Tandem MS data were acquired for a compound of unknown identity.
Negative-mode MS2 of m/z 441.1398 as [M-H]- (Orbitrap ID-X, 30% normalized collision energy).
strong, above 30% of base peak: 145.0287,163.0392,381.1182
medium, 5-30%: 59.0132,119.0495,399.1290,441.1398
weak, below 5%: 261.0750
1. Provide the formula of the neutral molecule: C20H26O11
2. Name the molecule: Regaloside B
3. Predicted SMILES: CC(=O)OCC(COC(=O)C=Cc1ccc(O)cc1)OC1OC(CO)C(O)C(O)C1O
4. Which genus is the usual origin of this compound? Lilium
